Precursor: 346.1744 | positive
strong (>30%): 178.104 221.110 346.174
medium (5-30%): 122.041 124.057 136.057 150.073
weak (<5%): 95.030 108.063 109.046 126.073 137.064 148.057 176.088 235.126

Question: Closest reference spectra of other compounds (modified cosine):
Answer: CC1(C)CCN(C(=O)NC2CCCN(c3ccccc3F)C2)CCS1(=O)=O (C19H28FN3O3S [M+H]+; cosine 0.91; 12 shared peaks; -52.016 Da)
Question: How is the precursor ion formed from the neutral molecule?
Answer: [M+H]+
Question: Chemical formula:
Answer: C16H22F3N3O2
Question: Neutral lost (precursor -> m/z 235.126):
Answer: C6H6FN
Question: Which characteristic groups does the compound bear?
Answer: alcohol; aniline nitrogen; urea; benzene ring; piperidine; aryl fluoride
Question: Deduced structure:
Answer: O=C(NC1CCCN(c2ccccc2F)C1)N(CCO)CC(F)F
Question: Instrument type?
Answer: Bruker timsTOF Pro 2
Question: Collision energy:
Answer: 20/40/60 eV combined
Question: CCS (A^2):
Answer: 174.5
